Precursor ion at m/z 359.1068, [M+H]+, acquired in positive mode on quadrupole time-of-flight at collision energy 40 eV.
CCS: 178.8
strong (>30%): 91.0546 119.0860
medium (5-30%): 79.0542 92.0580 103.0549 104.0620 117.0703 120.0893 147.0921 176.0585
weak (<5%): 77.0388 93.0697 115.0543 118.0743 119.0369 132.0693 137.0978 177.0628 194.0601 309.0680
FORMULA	C18H18N2O4S
SMILES	CC(C)c1cccc(S(=O)(=O)Nc2cccc3c2C(=O)N(C)C3=O)c1
